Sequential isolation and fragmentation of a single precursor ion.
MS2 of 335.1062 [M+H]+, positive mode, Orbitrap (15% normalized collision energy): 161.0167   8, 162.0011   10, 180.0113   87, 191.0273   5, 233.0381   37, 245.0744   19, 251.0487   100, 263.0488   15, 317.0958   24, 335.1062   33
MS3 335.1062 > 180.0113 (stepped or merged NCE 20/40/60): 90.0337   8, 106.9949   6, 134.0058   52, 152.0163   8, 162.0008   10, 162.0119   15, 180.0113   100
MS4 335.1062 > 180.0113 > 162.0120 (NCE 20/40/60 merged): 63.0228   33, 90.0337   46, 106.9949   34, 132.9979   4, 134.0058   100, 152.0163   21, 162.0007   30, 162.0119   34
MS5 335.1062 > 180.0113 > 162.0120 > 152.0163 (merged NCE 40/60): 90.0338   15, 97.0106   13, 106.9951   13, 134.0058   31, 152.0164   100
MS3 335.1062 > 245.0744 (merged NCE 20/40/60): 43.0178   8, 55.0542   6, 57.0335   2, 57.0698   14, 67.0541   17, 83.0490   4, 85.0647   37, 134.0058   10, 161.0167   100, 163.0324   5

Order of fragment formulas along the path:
C16H19N2O4S+ -(C3H6O3)-> C13H13N2OS+
MolecularFormula:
C16H18N2O4S
Common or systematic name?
3-[1-(1,3-benzothiazol-4-yl)-N-(oxan-4-yl)formamido]propanoic acid
Structure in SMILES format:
O=C(O)CCN(C(=O)c1cccc2scnc12)C1CCOCC1
